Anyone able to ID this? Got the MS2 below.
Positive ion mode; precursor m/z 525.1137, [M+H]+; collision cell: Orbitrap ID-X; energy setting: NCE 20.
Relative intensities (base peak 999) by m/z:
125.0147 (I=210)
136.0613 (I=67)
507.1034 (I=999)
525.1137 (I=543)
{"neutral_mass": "524.1074", "precursor_ion": "C23H21ClF3N4O5+", "neutral_losses": "H2O (water) to 507.1034", "formula": "C23H20ClF3N4O5", "smiles": "Cn1c(=O)n(CCCO)c(=O)c2c1nc(Oc1cccc(OC(F)(F)F)c1)n2Cc1ccc(Cl)cc1"}
